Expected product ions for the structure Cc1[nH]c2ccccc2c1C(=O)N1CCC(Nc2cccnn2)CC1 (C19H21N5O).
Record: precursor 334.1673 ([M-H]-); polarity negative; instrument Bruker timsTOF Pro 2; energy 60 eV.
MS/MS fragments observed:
strong (>30%): 94.042 [C4H4N3-] 120.057 [C6H6N3-]
medium (5-30%): 177.114 [C9H13N4-]
weak (<5%): 130.064
Collision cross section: 185.5
